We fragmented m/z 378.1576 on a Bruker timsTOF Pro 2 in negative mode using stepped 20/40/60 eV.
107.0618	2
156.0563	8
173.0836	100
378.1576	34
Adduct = [M-H]-
Neutral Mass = 379.1644
Formula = C20H21N5O3
Fragments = 173.0836 C9H9N4-, 156.0563 C9H6N3-
Smiles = Cc1ccnc(-n2nccc2NC(=O)NC(C)c2ccc3c(c2)OCCO3)c1
